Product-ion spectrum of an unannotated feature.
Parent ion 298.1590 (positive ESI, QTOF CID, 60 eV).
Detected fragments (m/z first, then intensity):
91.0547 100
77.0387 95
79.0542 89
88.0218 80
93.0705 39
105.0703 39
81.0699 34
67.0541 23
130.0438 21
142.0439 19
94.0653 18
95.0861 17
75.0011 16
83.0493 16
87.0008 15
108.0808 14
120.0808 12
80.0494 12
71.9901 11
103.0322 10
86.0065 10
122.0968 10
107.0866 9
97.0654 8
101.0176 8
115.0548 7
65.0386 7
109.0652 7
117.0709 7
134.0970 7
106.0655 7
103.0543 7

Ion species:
[M+H]+
What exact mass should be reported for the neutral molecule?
297.1511
Parent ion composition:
C14H24N3O2S+
What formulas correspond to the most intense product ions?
130.0438 C4H8N3S+; 105.0703 C8H9+; 93.0705 C7H9+; 91.0547 C7H7+; 81.0699 C6H9+; 79.0542 C6H7+; 77.0387 C6H5+; 67.0541 C5H7+
The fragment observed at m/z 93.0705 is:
C7H9+
What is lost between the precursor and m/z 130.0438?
C10H16O2
State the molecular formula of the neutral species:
C14H23N3O2S
Give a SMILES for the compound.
CCc1nsc(N2CC3(CCOCC3)CCC2CO)n1
